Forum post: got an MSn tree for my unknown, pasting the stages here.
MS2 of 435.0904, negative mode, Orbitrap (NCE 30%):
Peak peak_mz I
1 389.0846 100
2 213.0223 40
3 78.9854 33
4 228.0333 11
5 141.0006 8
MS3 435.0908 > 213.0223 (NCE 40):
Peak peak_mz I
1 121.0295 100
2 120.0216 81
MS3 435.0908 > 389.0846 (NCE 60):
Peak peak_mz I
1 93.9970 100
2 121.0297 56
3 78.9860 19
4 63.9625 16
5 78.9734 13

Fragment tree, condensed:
C16H23N2O8S2- -(C7H14N2O4S)-> C9H9O4S-
C16H23N2O8S2- -(CH2O2)-> C15H21N2O6S2-
ADDUCT	[M+HCOO]-
FORMULA	C15H22N2O6S2
SMILES	CCOC(=O)c1cccc(S(=O)(=O)N2CCCC(NS(C)(=O)=O)C2)c1
